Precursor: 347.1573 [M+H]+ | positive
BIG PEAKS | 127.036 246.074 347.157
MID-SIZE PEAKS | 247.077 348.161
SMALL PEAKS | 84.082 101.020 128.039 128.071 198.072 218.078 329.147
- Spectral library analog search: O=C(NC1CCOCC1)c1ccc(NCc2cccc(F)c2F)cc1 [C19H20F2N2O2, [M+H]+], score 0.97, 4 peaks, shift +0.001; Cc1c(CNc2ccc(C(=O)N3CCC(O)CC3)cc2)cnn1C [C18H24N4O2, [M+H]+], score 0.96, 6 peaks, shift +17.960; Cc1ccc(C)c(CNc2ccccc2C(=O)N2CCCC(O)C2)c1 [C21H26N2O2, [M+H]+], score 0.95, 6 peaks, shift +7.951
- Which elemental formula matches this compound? C19H20F2N2O2
- RDBE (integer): 10
- Assigned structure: O=C(c1ccc(NCc2cc(F)ccc2F)cc1)N1CCC(O)CC1
- Instrument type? Bruker timsTOF Pro 2
- CE: 20/40/60 eV combined
- Collision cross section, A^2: 187.5
